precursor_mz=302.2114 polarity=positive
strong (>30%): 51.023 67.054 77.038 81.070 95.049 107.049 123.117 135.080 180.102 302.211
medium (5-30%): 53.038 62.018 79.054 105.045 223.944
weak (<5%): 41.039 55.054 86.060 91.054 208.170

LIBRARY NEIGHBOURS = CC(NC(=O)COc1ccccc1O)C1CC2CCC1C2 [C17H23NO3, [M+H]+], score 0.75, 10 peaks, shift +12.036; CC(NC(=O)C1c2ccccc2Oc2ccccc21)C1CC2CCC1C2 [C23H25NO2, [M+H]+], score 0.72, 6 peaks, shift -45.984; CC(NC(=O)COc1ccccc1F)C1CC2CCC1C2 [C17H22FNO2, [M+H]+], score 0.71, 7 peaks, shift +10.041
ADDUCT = [M+H]+
CANDIDATE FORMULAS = C19H27NO2 (-0.2 ppm), C12H27N7S (-2.5 ppm), C14H28ClN5 (+2.7 ppm), C16H28FNO3 (-4.0 ppm), C12H24FN7O (+4.9 ppm); 7 CHNOPSFCl formulas within 5 ppm
FORMULA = C19H27NO2
FRAGMENTS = 180.102 C10H14NO2+, 135.080 C9H11O+, 123.117 C9H15+, 107.049 C7H7O+, 95.049 C6H7O+, 81.070 C6H9+, 77.038 C6H5+, 51.023 C4H3+
GROUPS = amide, benzene ring
SMILES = CCC(Oc1ccccc1)C(=O)NC(C)C1CC2CCC1C2
INSTRUMENT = Orbitrap ID-X, MSn scans merged into one pseudo-MS2
COLLISION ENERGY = merged NCE 20/30/40/60
